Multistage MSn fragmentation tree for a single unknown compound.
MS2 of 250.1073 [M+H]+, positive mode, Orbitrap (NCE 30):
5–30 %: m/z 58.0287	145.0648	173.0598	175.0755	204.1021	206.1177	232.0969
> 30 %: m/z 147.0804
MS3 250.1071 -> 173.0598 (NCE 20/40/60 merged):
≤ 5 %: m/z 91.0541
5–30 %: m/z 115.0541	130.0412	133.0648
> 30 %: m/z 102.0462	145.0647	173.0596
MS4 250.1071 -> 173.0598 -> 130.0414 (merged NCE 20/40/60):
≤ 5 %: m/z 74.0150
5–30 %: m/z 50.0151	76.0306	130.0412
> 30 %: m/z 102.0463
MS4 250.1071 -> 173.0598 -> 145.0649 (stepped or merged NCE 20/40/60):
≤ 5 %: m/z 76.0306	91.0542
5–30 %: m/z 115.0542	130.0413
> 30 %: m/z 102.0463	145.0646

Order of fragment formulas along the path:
C13H16NO4+ -(C2H7NO2)-> C11H9O2+ -(C2H3O)-> C9H6O+
C13H16NO4+ -(C2H7NO2)-> C11H9O2+ -(CO)-> C10H9O+
Empirical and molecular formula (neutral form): C13H15NO4. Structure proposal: COc1ccc(C2C(C(=O)O)CC(=O)N2C)cc1.
